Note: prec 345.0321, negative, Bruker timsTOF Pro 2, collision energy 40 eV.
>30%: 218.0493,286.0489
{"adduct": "[M-H]-", "candidate_formulas": "C12H4F6N6 (-2.3 ppm), C14H11ClN6OS (-2.8 ppm), C11H20ClO6PS (-3.7 ppm), C14H7F5N2O3 (+4.9 ppm), C8H13ClF2N6O3S (-9.4 ppm); 134 CHNOPSFCl formulas within 10 ppm", "formula": "C14H11ClN6OS", "fragments": "218.0493 C11H9ClN3-", "smiles": "O=C(Nc1nncs1)c1nc(C2CC2)n(-c2ccccc2Cl)n1"}
